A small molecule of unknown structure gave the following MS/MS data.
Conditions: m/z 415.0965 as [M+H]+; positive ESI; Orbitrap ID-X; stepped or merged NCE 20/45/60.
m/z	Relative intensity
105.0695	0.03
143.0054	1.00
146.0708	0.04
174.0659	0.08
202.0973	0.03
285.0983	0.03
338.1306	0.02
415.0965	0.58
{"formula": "C20H16ClFN4O3", "smiles": "CCOc1ccc(-n2ccn3c(=O)n(Cc4c(F)cccc4Cl)nc3c2=O)cc1"}
